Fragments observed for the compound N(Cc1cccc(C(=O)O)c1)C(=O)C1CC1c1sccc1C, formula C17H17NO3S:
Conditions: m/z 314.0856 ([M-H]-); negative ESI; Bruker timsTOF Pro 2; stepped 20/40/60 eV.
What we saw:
M/Z|RA|label
135.0295|67|C8H7S-
137.0433|340|C8H9S-
179.0421|120|C9H9NOS-
242.0677|26|C14H12NOS-
270.0953|449|C16H16NOS-
314.0849|1000|C17H16NO3S-
CCS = 194.7
